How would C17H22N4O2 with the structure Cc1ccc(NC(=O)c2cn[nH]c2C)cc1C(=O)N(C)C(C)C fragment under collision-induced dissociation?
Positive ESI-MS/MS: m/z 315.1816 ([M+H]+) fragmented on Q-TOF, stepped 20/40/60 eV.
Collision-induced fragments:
m/z	rel_int %	Ion
315.182	28	C17H23N4O2+
255.125	2	C14H15N4O+
242.093	100	C13H12N3O2+
214.098	16	C12H12N3O+
109.040	58	C5H5N2O+
108.081	6	C7H10N+
106.065	4	C7H8N+
93.058	3
CCS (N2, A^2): 181.7
